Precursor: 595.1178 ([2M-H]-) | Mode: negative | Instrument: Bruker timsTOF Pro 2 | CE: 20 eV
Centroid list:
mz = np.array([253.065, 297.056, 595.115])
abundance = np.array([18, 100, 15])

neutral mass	298.0623
formula	C12H14N2O5S
precursor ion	C24H27N4O10S2-
fragments	253.065 C11H13N2O3S-
groups	carboxylic acid, amide, sulfone, pyridine
smiles	CC1(NC(=O)c2cccc(C(=O)O)n2)CCS(=O)(=O)C1
